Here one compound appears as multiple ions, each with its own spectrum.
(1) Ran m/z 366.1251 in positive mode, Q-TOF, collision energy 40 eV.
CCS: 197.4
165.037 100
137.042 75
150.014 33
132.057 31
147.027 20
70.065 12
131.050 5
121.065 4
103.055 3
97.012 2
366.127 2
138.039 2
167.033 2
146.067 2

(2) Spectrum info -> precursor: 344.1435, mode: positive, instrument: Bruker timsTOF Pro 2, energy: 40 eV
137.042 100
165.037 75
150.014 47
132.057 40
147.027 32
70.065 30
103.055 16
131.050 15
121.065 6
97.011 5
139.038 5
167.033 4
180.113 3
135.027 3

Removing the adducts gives 343.1359 from 366.1251 as [M+Na]+; 343.1362 from 344.1435 as [M+H]+.
1. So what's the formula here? C18H21N3O2S
2. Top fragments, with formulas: from the [M+H]+ precursor, 165.037 C9H9OS+; 147.027 C9H7S+; 137.042 C8H9S+; 121.065 C8H9O+; 70.065 C4H8N+
3. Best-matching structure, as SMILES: Cc1ccc(C2CC2C(=O)N2CCCC2c2noc(C3CC3)n2)s1
